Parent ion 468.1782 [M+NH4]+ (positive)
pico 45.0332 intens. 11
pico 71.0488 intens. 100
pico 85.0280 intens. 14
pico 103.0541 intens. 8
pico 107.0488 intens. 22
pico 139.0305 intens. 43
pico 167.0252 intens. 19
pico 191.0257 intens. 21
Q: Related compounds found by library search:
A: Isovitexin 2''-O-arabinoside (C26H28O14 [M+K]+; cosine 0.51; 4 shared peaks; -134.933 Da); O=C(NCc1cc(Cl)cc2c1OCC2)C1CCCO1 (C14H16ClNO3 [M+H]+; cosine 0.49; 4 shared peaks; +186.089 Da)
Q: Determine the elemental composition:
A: C23H27ClO7
Q: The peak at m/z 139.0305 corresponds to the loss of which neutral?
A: C15H23NO7
Q: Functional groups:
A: alcohol, benzene ring, aryl chloride
Q: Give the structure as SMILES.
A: OCC1OC(c2ccc(Cl)c(Cc3ccc(OC4CCOC4)cc3)c2)C(O)C(O)C1O
Q: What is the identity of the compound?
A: Empagliflozin
Q: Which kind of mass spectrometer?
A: Orbitrap ID-X
Q: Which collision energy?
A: NCE 60
